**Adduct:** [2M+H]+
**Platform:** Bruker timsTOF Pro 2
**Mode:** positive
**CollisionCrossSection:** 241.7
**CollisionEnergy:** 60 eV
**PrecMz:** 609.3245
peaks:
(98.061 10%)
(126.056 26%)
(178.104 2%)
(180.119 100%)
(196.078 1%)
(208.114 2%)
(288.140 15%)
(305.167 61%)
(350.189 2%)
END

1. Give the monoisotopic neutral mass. 304.1587
2. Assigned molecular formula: C17H21FN2O2
3. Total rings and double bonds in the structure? 8
4. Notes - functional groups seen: amide; lactam; benzene ring; pyrrolidine; aryl fluoride
5. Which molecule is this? 4-{3-[(4-fluorophenyl)methyl]pyrrolidine-1-carbonyl}piperidin-2-one
6. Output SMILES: C1(=O)CC(C(=O)N2CCC(Cc3ccc(F)cc3)C2)CCN1
